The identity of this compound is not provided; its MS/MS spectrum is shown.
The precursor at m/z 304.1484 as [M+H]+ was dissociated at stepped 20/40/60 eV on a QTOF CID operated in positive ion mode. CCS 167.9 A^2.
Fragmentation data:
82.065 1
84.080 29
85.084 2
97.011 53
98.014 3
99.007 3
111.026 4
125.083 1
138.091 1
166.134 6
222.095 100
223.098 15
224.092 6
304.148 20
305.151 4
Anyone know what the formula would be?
C16H21N3OS
Enter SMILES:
c1sccc1CCC(=O)N1CCCC1Cn1cc(C)cn1
